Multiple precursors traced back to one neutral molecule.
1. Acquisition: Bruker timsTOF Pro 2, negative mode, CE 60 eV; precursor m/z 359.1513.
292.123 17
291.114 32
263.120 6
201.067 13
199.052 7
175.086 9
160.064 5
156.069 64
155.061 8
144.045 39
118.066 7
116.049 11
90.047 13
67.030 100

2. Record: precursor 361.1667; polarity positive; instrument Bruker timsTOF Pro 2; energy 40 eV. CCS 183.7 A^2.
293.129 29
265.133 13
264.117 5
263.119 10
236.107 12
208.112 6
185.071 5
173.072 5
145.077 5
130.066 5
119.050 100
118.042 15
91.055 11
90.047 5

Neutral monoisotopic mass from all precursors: 360.1586 from 359.1513 as [M-H]-, 360.1594 from 361.1667 as [M+H]+.
Formula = C21H20N4O2
Fragments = from the [M-H]- precursor, 292.123 C18H16N2O2-; 291.114 C18H15N2O2-; 156.069 C10H8N2-; 144.045 C9H6NO-; 67.030 C3H3N2-
Smiles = CN1CCc2ccc(NC(=O)c3ccc(Cn4ccnc4)cc3)cc2C1=O
